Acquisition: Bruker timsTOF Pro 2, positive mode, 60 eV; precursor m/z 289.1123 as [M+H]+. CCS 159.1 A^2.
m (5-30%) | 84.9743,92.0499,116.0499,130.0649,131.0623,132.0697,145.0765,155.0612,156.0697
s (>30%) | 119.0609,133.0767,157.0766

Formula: C14H16N4OS
Rdbe: 9
Groups: amide; aniline nitrogen; benzene ring
Smiles: CC1CN(C)c2ccccc2N(C(=O)c2csnn2)C1
